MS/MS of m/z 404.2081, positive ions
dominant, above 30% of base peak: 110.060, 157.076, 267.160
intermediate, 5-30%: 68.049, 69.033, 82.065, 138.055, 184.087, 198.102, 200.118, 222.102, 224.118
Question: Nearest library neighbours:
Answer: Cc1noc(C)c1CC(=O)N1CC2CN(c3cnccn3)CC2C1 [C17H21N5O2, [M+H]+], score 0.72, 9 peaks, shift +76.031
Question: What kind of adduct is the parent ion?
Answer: [M+H]+
Question: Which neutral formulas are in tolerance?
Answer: C23H25N5O2 (0.0 ppm), C17H31Cl2N7 (-2.4 ppm), C21H30N3O3P (-4.1 ppm), C17H36Cl2FN3S (+4.3 ppm); 41 CHNOPSFCl formulas within 5 ppm
Question: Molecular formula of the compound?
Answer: C23H25N5O2
Question: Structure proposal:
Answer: Cc1noc(C)c1CC(=O)N1CC2CN(c3ccc(-c4ccccc4)nn3)CC2C1
Question: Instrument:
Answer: Orbitrap ID-X
Question: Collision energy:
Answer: 60% (normalized)
